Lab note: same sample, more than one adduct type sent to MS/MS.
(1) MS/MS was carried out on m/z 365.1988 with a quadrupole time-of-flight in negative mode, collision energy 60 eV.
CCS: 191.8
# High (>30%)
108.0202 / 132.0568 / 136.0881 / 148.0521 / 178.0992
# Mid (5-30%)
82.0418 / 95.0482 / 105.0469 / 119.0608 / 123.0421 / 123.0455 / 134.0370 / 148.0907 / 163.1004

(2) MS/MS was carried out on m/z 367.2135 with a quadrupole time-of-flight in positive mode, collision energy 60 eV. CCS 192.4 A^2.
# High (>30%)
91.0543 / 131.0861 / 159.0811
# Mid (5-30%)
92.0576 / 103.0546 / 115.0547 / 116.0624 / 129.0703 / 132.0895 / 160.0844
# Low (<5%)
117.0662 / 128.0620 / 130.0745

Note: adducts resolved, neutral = 366.2061 from 365.1988 as [M-H]-, 366.2062 from 367.2135 as [M+H]+.
formula	C21H26N4O2
fragments	from the [M-H]- precursor, 178.0992 C9H12N3O-, 148.0521 C7H6N3O-, 136.0881 C7H10N3-, 132.0568 C7H6N3-, 108.0202 C4H2N3O-
name	N-{3-[1-(5,6,7,8-tetrahydronaphthalene-2-carbonyl)piperidin-3-yl]-1H-pyrazol-4-yl}acetamide
smiles	CC(=O)Nc1c[nH]nc1C1CCCN(C(=O)c2ccc3c(c2)CCCC3)C1
